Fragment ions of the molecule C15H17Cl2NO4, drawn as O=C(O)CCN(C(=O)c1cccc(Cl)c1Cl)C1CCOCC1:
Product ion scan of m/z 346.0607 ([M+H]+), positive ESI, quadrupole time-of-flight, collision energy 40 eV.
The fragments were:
strong (>30%): 172.9560 [C7H3Cl2O+]
medium (5-30%): 144.9612 [C6H3Cl2+]
weak (<5%): 201.9823 [C8H6Cl2NO+]
Ion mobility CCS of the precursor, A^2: 171.6
